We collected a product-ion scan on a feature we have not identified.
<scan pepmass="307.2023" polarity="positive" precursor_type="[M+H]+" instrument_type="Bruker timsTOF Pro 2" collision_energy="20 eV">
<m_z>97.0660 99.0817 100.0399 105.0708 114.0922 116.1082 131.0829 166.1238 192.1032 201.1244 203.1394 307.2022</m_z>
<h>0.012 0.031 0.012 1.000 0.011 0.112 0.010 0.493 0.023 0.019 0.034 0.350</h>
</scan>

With [M+H]+ as the ion type, we get M = 307.2023 - 1.0073 = 306.1950.
Filtering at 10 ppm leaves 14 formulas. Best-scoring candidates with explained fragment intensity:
C10H26N8OS 0.0 ppm, 42%
C17H26N2O3 +2.2 ppm, 100%
C15H23FN6 -5.9 ppm, 85%
C10H23FN8O2 +7.3 ppm, 43%
Discriminating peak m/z 116.1082: C17H26N2O3 explains as C6H14NO+; C15H23FN6 has no candidate.
C17H26N2O3 is favoured by the fragmentation data (+2.2 ppm; RDBE 6).
The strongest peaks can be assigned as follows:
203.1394 C9H19N2O3+, loss of C8H8
166.1238 C10H16NO+, loss of C7H11NO2
116.1082 C6H14NO+, loss of C11H13NO2
105.0708 C8H9+, loss of C9H18N2O3
99.0817 C6H11O+, loss of C11H16N2O2
Correct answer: Cc1ccc(CN(CCO)C(=O)NC(C)C2CCOC2)cc1 with formula C17H26N2O3
